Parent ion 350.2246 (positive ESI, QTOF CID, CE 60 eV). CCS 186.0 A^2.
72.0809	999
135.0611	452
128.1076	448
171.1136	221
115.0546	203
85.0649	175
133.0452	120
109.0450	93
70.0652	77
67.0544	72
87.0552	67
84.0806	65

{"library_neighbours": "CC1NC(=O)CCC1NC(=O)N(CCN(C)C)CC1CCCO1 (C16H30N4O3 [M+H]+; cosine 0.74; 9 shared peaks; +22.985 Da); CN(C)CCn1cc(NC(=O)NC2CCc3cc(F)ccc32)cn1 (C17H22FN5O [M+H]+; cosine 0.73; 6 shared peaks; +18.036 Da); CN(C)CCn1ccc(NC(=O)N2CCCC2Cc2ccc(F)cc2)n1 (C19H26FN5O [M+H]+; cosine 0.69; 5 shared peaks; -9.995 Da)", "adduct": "[M+H]+", "formula": "C19H28FN3O2", "diagnostic_ions": "109.0450 = fluorobenzyl", "groups": "tertiary amine, urea, benzene ring, aryl fluoride", "smiles": "CN(C)CCN(CC1CCCO1)C(=O)NC1CCc2c(F)cccc21"}
